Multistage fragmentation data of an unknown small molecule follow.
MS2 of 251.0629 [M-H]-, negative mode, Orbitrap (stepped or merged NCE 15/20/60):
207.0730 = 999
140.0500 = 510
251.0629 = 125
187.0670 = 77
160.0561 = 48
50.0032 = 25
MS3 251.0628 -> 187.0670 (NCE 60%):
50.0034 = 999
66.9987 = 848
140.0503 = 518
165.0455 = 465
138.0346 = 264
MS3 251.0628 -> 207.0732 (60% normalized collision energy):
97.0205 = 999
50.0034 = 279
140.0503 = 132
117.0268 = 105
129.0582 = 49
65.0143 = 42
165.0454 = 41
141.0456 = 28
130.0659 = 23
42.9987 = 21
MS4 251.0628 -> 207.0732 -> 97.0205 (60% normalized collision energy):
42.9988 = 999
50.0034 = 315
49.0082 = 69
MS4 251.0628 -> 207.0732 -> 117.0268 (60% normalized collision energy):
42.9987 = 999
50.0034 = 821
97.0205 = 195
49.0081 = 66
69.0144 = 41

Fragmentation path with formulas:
C12H9F2N2O2- -(CHFO2)-> C11H8FN2-
C12H9F2N2O2- -(CO2)-> C11H9F2N2- -(C7H7F)-> C4H2FN2-
C12H9F2N2O2- -(CO2)-> C11H9F2N2- -(C7H6)-> C4H3F2N2-
FORMULA	C12H10F2N2O2
SMILES	Cc1ccccc1-n1ncc(C(=O)O)c1C(F)F
